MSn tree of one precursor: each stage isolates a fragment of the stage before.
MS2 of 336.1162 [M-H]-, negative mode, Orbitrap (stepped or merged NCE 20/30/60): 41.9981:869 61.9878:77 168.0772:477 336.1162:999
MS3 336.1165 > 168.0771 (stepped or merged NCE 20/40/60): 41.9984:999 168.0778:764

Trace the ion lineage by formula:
C16H16F2N3O3- -(C9H6F2O)-> C7H10N3O2-
Formula	C16H17F2N3O3
Smiles	O=C(CCc1cccc(F)c1F)N1CCCC(c2n[nH]c(=O)o2)C1
